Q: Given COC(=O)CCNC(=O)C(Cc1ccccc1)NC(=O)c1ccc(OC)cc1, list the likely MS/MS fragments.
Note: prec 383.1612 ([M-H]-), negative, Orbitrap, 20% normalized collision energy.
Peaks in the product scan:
over 30%: 146.060 / 150.055 / 297.122. up to 5%: 41.998.
